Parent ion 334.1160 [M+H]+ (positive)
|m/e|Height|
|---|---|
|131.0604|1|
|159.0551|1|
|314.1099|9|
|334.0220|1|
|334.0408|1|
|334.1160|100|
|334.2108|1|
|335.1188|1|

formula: C17H14F3N3O
fragments: 314.1099 C17H14F2N3O+
rdbe: 11
name: 2-{1H-PYRROLO[2,3-B]PYRIDIN-3-YL}-N-{[4-(TRIFLUOROMETHYL)PHENYL]METHYL}ACETAMIDE
smiles: [nH]1cc(CC(=O)NCc2ccc(C(F)(F)F)cc2)c2cccnc12
instrument: Orbitrap ID-X
collision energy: 20% (normalized)
